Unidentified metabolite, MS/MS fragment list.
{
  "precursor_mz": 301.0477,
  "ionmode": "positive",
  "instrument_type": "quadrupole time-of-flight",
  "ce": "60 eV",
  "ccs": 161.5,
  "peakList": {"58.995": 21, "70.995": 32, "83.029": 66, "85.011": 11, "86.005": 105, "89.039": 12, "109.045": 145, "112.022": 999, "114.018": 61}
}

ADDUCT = [M+H]+
FORMULA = C12H13FN2O2S2
SMILES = Cc1ccc(F)cc1S(=O)(=O)NC(C)c1nccs1
